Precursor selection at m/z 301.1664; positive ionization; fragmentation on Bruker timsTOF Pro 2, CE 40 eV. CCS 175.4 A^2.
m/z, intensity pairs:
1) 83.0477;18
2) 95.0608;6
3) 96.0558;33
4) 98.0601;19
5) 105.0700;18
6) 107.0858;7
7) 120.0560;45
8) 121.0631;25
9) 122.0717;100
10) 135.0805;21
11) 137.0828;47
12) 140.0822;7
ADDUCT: [M+H]+
FRAGMENTS: 137.0828 C6H9N4+, 122.0717 C6H8N3+, 121.0631 C8H9O+, 120.0560 C6H6N3+, 96.0558 C4H6N3+
FORMULA: C16H20N4O2
GROUPS: amide, benzene ring
SMILES: Cc1ccc(OCC(=O)NC2CCc3ncnn3C2)cc1C
